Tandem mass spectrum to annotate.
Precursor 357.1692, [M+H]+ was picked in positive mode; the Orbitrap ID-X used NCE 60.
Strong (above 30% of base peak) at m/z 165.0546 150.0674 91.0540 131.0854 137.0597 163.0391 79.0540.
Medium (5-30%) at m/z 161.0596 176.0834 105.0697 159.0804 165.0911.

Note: [M+H]+ assumed; M = 357.1692 - 1.0073 = 356.1619 Da.
Got 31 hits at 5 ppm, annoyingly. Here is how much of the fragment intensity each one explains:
C19H26F2O2S -0.7 ppm, 100%
C16H25ClN4O3 +1.1 ppm, 100%
C21H24O5 -1.3 ppm, 100%
C18H25FO6 -4.5 ppm, 100%
Fragment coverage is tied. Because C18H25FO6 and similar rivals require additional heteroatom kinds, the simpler C21H24O5 is chosen (-1.3 ppm; RDBE 10).
Interpretation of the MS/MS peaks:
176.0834 C11H12O2+, loss of C10H13O3
165.0546 C9H9O3+, loss of C12H16O2
163.0391 C9H7O3+, loss of C12H18O2
161.0596 C10H9O2+, loss of C11H16O3
150.0674 C9H10O2+, loss of C12H15O3
137.0597 C8H9O2+, loss of C13H16O3
131.0854 C10H11+, loss of C11H14O5
91.0540 C7H7+, loss of C14H18O5; benzyl/tropylium
79.0540 C6H7+, loss of C15H18O5
Chemical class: Phenylpropanoids and polyketides / Stilbenes
It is Carinatone, C21H24O5; SMILES string C=CCc1cc(OC)c(O)c(C(C)C(=O)c2ccc(OC)c(OC)c2)c1.
